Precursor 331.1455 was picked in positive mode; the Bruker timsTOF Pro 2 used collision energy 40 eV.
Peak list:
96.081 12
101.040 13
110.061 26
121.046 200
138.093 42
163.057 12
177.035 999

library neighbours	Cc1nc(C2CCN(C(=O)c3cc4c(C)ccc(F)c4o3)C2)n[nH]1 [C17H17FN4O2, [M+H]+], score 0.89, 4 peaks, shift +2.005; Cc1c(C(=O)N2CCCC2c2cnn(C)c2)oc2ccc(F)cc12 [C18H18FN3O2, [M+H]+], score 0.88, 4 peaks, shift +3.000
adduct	[M+H]+
formula	C18H19FN2O3
fragments	177.035 C10H6FO2+; 121.046 C8H6F+
smiles	Cc1ccc(F)c2oc(C(=O)N3CCCC4C(=O)N(C)CC43)cc12
